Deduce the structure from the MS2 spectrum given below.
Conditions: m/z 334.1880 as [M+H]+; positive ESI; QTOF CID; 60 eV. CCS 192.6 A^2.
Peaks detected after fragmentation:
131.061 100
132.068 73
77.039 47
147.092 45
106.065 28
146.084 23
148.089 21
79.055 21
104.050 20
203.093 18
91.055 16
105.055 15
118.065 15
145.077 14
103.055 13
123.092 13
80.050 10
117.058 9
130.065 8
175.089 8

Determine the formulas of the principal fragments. 203.093 C10H11N4O+; 148.089 C8H10N3+; 79.055 C6H7+
Formula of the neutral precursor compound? C16H23N5O3
What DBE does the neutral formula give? 8
Library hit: rac-N-[(3R,4R)-4-methoxyoxan-3-yl]-1',3',5'-trimethyl-1H,1'H-[3,4'-bipyrazole]-5-carboxamide
Resolved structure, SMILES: COC1CCOCC1NC(=O)c1cc(-c2c(C)nn(C)c2C)n[nH]1
